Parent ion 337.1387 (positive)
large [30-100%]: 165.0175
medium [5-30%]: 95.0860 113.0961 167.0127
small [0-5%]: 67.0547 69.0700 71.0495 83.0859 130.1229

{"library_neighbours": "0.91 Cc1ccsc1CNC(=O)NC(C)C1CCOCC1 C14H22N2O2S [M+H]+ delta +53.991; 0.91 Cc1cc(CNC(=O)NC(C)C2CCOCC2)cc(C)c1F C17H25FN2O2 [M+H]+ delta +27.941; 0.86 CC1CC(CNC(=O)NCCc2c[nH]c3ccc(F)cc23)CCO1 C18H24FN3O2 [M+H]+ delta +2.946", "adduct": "[M+H]+", "formula": "C17H21FN2O2S", "smiles": "CC(NC(=O)NCc1cc2cc(F)ccc2s1)C1CCOCC1", "name": "3-[(5-fluoro-1-benzothiophen-2-yl)methyl]-1-[1-(oxan-4-yl)ethyl]urea", "instrument": "Bruker timsTOF Pro 2", "collision_energy": "40 eV", "ccs": "176.2"}
